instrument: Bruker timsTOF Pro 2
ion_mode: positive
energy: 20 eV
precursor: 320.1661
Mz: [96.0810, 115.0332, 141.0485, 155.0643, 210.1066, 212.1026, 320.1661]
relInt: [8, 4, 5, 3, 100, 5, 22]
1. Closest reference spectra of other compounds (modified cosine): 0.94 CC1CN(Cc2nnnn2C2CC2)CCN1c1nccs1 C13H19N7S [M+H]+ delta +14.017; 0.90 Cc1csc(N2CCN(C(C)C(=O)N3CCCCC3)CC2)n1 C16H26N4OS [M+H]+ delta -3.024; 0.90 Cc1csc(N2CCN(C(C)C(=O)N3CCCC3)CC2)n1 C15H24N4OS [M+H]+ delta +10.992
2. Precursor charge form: [M+H]+
3. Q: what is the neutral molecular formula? C14H21N7S
4. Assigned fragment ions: 210.1066 C10H16N3S+, 155.0643 C7H11N2S+, 141.0485 C6H9N2S+, 115.0332 C4H7N2S+, 96.0810 C6H10N+
5. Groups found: tertiary amine, piperazine, thiazole
6. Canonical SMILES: Cc1csc(N2CCN(Cc3nnnn3C3CC3)CC2C)n1
